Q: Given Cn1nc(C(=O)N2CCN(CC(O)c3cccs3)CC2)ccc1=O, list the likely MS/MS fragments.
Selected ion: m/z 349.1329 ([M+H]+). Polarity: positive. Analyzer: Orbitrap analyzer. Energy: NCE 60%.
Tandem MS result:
206.093 47
194.087 11
178.032 11
155.045 97
152.053 35
137.035 100
136.051 13
109.040 19
109.028 27
97.076 22
95.013 36
53.039 25
